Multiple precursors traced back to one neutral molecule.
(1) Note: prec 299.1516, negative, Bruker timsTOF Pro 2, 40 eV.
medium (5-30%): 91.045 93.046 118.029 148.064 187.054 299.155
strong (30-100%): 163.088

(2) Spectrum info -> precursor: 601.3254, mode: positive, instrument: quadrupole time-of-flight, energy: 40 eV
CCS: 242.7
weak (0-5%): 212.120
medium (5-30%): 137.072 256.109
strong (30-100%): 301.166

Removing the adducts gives 300.1589 from 299.1516 as [M-H]-; 300.1591 from 601.3254 as [2M+H]+.
- MolecularFormula: C16H20N4O2
- Major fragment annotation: from the [2M+H]+ precursor, 301.166 C16H21N4O2+, 256.109 C14H14N3O2+, 137.072 C7H9N2O+
- 2D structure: Cc1nn(C)c(C)c1C(=O)Nc1ccc(C(=O)N(C)C)cc1
